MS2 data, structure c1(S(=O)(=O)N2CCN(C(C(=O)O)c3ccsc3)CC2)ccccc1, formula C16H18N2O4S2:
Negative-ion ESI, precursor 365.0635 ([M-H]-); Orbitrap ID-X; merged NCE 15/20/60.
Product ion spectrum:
141.0011, 100 <C6H5O2S->;
321.0736, 73 <C15H17N2O2S2->;
63.9619, 27 <O2S->;
365.0637, 17 <C16H17N2O4S2->;
124.0219, 11 <C6H6NS->;
64.9698, 8 <HO2S->;
93.0341, 7;
293.0419, 6 <C13H13N2O2S2->;
97.0110, 3;
138.0383, 3 <C7H8NS->;
123.0149, 2 <C6H5NS->;
156.0125, 2 <C6H6NO2S->
